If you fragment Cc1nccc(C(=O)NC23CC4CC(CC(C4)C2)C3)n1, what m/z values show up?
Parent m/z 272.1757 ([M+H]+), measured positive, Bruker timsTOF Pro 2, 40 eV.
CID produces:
S (> 30 %):
135.1173 / 272.1761
M (5–30 %):
93.0705 / 95.0608 / 107.0864 / 111.0557 / 138.0668
W (≤ 5 %):
79.0549 / 110.0717 / 150.1281 / 244.1812
CCS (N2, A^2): 174.6
